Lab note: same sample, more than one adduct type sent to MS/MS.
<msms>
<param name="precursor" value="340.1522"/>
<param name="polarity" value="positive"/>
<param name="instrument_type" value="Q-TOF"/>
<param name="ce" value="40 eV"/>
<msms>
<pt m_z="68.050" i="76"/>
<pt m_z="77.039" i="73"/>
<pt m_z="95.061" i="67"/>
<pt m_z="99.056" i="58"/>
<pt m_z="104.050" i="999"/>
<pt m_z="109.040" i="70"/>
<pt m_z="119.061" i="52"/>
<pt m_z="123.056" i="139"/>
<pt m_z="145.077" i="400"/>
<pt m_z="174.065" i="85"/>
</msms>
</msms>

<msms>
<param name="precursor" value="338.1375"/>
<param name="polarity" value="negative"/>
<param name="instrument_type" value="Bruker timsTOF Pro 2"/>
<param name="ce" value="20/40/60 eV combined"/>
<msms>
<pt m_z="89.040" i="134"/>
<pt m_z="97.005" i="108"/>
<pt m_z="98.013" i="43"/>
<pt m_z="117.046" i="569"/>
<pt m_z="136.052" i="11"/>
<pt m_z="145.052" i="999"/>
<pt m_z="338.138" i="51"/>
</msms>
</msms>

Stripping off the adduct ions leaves 339.1449 from 340.1522 as [M+H]+; 339.1448 from 338.1375 as [M-H]-.
Predicted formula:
C16H17N7O2
Exercise: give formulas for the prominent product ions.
from the [M-H]- precursor, 145.052 C7H5N4-
Canonical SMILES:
CC(C(=O)NCc1nc(C2CC2)no1)n1nnc(-c2ccccc2)n1
